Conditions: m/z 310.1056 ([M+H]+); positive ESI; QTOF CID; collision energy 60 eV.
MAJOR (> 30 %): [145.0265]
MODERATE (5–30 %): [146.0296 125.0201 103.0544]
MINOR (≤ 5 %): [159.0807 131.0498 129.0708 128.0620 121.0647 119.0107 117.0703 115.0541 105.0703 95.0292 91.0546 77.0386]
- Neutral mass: 309.0977
- Which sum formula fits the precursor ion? C16H15F3NO2+
- Base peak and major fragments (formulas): 145.0265 C7H4F3+, 125.0201 C7H3F2+, 103.0544 C8H7+, 95.0292 C6H4F+, 91.0546 C7H7+, 77.0386 C6H5+
- The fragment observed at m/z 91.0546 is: C7H7+
- Which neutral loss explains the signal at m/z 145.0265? C9H11NO2
- Molecular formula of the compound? C16H14F3NO2
- Which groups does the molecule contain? amide; alcohol; benzene ring; aryl fluoride
- Give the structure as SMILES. Cc1ccc(C(=O)NCc2c(F)cc(F)cc2F)cc1CO
